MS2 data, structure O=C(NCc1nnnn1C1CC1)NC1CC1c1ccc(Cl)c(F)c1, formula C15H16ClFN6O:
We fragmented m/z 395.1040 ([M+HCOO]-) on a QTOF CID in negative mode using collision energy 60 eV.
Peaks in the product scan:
81.0455 426 C4H5N2-
93.0430 26
106.0415 62 C5H4N3-
108.0205 34
108.9850 309 C6H2Cl-
118.0287 66
124.0263 54 C3H2N5O-
128.0494 842 C9H6N-
128.9916 999 C6H3ClF-
148.0562 550 C9H7FN-
164.0560 62 C6H6N5O-
Ion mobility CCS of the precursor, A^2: 192.6
